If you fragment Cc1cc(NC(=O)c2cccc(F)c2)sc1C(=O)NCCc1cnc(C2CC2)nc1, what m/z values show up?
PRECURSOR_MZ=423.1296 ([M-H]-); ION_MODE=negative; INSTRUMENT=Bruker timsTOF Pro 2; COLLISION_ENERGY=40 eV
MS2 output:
M/Z	423.1289	300.1058	277.0452	247.0471	234.0394	233.0320	138.0019	111.0146	95.0302
INTENSITY	30	4	22	3	100	2	4	7	2
ann	C22H20FN4O2S-	-	C13H10FN2O2S-	-	C12H9FNOS-	-	C6H4NOS-	-	C6H4F-
Ion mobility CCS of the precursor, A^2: 214.9
